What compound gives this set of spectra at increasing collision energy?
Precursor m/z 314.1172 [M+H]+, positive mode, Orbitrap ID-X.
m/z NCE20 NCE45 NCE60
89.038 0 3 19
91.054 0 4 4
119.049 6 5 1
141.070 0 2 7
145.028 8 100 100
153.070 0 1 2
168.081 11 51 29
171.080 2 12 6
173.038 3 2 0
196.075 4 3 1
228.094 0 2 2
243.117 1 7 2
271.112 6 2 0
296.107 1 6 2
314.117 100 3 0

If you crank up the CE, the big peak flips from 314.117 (C21H16NO2+) to 145.028 (C9H5O2+).
What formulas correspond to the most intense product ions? 168.081 C12H10N+, 145.028 C9H5O2+, 89.038 C7H5+. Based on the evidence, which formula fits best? C21H15NO2. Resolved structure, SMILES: O=C(Nc1ccc2c3c(cccc13)CC2)c1cc2ccccc2o1.
